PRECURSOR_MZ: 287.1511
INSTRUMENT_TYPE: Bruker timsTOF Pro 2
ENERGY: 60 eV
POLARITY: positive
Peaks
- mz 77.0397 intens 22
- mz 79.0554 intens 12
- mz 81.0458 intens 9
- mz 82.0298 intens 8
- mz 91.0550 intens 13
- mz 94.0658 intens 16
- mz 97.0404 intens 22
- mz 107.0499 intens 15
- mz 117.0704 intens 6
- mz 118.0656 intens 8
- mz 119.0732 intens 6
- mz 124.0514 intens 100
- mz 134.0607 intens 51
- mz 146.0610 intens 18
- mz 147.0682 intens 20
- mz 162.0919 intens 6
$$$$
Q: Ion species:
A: [M+H]+
Q: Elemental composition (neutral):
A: C15H18N4O2
Q: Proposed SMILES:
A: c1cc(C)cc2c1N(C(=O)c1cnn(C)c1N)CC(C)O2
Q: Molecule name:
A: 4-(2,7-dimethyl-3,4-dihydro-2H-1,4-benzoxazine-4-carbonyl)-1-methyl-1H-pyrazol-5-amine
